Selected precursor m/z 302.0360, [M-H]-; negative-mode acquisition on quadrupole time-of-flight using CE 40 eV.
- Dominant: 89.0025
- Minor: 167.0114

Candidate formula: C13H15Cl2NO3. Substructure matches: carboxylic acid, tertiary amine, benzene ring, pyrrolidine, aryl chloride. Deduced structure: O=C(O)CCN1CCC(Oc2ccc(Cl)c(Cl)c2)C1.
